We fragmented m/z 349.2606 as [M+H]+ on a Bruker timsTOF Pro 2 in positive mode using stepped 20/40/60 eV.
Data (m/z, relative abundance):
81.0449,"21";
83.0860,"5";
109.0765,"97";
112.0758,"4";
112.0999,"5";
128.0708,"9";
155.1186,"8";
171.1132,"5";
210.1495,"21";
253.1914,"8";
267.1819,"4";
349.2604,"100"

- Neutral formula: C19H32N4O2
- Structure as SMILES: CCn1ccnc1CN1CCCN(C(=O)COC2CCCCC2)CC1
